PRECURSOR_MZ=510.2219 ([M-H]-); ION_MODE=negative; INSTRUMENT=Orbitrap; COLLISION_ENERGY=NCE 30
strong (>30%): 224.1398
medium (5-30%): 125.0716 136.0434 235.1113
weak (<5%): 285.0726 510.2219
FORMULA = C23H37N5O4S2
PRECURSOR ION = C23H36N5O4S2-
FRAGMENTS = 285.0726 C12H17N2O2S2-, 224.1398 C11H18N3O2-, 136.0434 C4H10NO2S-, 125.0716 C6H9N2O-
RDBE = 8
CLASS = Benzenoids / Benzene and substituted derivatives
NAME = Litronesib
SMILES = CCNCCS(=O)(=O)NCC1(c2ccccc2)SC(NC(=O)C(C)(C)C)=NN1C(=O)C(C)(C)C
